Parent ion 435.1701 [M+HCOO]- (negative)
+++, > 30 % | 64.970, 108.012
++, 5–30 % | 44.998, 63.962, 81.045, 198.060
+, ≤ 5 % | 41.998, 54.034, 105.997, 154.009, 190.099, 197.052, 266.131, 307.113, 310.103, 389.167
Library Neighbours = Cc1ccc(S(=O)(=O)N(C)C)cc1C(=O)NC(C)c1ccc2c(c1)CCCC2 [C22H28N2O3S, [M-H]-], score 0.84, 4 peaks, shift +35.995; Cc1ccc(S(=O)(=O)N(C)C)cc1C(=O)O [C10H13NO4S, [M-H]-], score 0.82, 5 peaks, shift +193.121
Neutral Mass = 390.1726
Formula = C19H26N4O3S
Smiles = CCNS(=O)(=O)c1ccc(C)c(C(=O)N2CCCCC2c2ccnn2C)c1
Instrument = Orbitrap ID-X
Collision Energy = 60% (normalized)
